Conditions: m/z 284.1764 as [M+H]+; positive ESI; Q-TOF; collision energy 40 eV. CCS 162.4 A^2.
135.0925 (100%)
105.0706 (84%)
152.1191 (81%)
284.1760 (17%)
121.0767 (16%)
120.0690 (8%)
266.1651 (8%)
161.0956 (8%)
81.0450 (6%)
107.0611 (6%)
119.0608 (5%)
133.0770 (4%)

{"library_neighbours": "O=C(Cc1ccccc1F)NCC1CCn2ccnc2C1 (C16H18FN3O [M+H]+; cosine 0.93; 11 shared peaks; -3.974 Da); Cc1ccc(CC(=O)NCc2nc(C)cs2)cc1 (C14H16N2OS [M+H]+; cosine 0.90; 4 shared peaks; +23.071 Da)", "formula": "C17H21N3O", "fragments": "152.1191 C8H14N3+; 135.0925 C8H11N2+; 121.0767 C7H9N2+; 120.0690 C7H8N2+; 105.0706 C8H9+", "rdbe": "9", "smiles": "Cc1ccccc1CC(=O)NCC1CCn2ccnc2C1"}
